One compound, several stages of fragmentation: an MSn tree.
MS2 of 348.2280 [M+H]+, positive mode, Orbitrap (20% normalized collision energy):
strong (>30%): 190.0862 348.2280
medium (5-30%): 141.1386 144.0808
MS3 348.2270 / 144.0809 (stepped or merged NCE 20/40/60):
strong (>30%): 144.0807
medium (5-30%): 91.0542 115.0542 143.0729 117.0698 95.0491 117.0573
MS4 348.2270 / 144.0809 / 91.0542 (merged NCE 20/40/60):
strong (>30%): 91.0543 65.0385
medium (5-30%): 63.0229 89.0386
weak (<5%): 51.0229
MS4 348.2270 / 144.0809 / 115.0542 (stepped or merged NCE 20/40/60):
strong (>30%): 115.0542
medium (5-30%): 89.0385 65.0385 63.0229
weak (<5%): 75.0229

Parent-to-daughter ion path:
C19H30N3O3+, minus C9H20N2O3 gives C10H10N+, minus C3H3N gives C7H7+
C19H30N3O3+, minus C9H20N2O3 gives C10H10N+, minus CH3N gives C9H7+
{"formula": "C19H29N3O3", "smiles": "CC(C)(O)CN1CCN(C(=O)c2ccccc2N2CCOCC2)CC1"}
